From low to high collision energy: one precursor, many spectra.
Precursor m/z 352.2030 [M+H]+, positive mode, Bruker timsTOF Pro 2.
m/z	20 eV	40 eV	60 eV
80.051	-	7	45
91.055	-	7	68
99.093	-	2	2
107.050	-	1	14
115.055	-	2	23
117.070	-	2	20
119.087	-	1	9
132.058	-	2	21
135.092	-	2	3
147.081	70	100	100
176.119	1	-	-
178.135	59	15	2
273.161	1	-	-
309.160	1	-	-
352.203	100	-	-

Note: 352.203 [C21H26N3O2+] is the top peak at low CE, replaced by 147.081 [C10H11O+] once the energy is high.
{"fragments": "178.135 C10H16N3+, 147.081 C10H11O+, 117.070 C9H9+, 115.055 C9H7+, 107.050 C7H7O+, 91.055 C7H7+, 80.051 C5H6N+", "formula": "C21H25N3O2", "smiles": "N1(C(=O)C2CCc3cc(OC)ccc32)CCN(Cc2ccncc2)CC1"}
